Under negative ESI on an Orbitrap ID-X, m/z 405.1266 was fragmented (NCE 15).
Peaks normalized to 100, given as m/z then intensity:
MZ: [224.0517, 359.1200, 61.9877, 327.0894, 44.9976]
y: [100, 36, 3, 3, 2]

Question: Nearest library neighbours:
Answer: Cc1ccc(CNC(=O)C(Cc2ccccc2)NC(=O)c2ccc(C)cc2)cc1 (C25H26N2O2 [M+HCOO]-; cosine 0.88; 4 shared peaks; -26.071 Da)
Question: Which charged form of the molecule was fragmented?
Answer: [M+HCOO]-
Question: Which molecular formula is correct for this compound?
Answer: C19H18F2N2O3
Question: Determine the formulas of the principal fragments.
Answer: 359.1200 C19H17F2N2O3-
Question: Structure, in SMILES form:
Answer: COc1ccc(N2CC(C(=O)NCc3cc(F)cc(F)c3)CC2=O)cc1
Question: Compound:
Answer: N-[(3,5-difluorophenyl)methyl]-1-(4-methoxyphenyl)-5-oxopyrrolidine-3-carboxamide
